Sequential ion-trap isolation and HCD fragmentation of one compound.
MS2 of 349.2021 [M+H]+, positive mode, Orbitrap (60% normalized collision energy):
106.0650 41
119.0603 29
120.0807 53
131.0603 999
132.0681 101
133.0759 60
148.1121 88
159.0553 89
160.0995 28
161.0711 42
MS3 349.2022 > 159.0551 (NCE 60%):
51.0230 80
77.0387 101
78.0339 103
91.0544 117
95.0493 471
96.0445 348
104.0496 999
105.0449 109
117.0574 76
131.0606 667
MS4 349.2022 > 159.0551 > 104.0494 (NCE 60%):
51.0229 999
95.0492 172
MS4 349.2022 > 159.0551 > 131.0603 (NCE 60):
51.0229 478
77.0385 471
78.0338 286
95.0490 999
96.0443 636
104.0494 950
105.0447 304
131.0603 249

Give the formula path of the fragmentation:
C21H25N4O+ -(C12H18N2)-> C9H7N2O+ -(C2HNO)-> C7H6N+
C21H25N4O+ -(C12H18N2)-> C9H7N2O+ -(CO)-> C8H7N2+
FORMULA: C21H24N4O
SMILES: CCC1CN(c2ccccc2)CCN1C(=O)Cc1c[nH]c2ncccc12
